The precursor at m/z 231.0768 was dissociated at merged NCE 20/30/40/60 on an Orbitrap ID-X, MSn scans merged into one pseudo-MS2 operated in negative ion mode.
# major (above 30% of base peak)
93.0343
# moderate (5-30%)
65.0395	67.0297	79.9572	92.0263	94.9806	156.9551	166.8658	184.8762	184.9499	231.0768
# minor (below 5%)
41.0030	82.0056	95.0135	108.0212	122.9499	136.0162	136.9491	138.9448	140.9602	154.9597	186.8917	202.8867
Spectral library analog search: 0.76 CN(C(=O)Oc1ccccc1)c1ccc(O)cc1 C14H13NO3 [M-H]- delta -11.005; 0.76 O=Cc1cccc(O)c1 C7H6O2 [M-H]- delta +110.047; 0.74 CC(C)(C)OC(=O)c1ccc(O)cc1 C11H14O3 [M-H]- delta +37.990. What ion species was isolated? [M-H]-. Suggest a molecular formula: C12H12N2O3. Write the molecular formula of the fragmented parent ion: C12H11N2O3-. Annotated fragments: 108.0212 C6H4O2-; 93.0343 C6H5O-; 92.0263 C6H4O-; 67.0297 C3H3N2-; 65.0395 C5H5-. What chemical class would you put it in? Benzene and substituted derivatives / Benzoic acids and derivatives. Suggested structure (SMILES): O=C(O)c1ccc(OCCn2ccnc2)cc1. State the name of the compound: Dazoxiben.
